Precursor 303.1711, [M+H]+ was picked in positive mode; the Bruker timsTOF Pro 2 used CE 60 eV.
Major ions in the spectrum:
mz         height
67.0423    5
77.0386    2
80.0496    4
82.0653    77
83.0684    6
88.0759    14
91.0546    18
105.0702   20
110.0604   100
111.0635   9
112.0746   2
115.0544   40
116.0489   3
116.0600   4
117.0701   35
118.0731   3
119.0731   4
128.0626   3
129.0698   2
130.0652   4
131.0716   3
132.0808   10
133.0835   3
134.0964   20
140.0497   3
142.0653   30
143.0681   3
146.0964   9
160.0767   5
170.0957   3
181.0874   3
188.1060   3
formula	C17H22N2O3
smiles	COCCN1CC(C(=O)N2CCc3ccccc3C2)CC1=O
